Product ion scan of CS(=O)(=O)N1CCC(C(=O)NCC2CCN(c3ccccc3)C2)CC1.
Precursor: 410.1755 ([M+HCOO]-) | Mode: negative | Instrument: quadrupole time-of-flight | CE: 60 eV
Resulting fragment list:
BIG PEAKS (>30%) at m/z 93.9965, 286.1903.
MID-SIZE PEAKS (5-30%) at m/z 78.9740, 78.9866, 127.0888, 162.0592, 286.1975.
Collision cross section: 202.8
